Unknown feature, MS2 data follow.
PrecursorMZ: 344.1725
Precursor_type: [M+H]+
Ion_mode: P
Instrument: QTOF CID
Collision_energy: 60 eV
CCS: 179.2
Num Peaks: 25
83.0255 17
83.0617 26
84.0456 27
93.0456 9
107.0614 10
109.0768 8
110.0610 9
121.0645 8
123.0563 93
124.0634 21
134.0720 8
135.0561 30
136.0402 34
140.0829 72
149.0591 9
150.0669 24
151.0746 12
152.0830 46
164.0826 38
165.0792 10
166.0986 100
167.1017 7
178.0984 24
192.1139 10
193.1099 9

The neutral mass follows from [M+H]+ as 344.1725 - 1.0073 = 343.1652 Da.
Entry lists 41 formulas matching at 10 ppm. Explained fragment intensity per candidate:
C14H22FN5O4 -1.0 ppm, 100%
C17H21N5O3 +2.3 ppm, 100%
C15H26N3O4P -2.5 ppm, 100%
C11H22N9O2P +5.3 ppm, 100%
Tied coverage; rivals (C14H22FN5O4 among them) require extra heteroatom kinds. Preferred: C17H21N5O3, +2.3 ppm, RDBE 10.
Main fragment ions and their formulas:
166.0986 C8H12N3O+, loss of C9H10N2O2
164.0826 C8H10N3O+, loss of C9H12N2O2
152.0830 C7H10N3O+, loss of C10H12N2O2
140.0829 C6H10N3O+, loss of C11H12N2O2
136.0402 C7H6NO2+, loss of C10H16N4O
135.0561 C7H7N2O+, loss of C10H15N3O2
123.0563 C6H7N2O+, loss of C11H15N3O2
Substructure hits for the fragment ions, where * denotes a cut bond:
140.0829 *N(*)c1nc(C)cc(OC)n1
136.0402 *C(=O)c1cc(C2CC2)on1
123.0563 *c1nc(C)cc(OC)n1
Formula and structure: C17H21N5O3; COc1cc(C)nc(N2CCN(C(=O)c3cc(C4CC4)on3)CC2)n1
